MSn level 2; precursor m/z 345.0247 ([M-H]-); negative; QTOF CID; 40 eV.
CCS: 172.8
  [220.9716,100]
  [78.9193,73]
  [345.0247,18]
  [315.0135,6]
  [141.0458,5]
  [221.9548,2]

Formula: C16H15BrN2O2
Fragments: 315.0135 C15H12BrN2O-; 220.9716 C9H6BrN2-; 141.0458 C9H5N2-; 78.9193 Br-
Smiles: O=C(Nc1nccc2cc(Br)ccc12)C1CC12CCOC2
